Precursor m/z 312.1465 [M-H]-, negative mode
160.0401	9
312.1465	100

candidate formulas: C16H19N5O2 (-0.3 ppm), C10H25Cl2N7 (-3.4 ppm), C11H19F4N5O (+3.8 ppm), C15H23NO6 (+4.0 ppm); 13 CHNOPSFCl formulas within 5 ppm
formula: C16H19N5O2
fragments: 160.0401 C9H6NO2-
smiles: CN(C)c1ccnc(CNC(=O)CNC(=O)c2ccccc2)n1
instrument: Orbitrap ID-X
collision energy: NCE 20
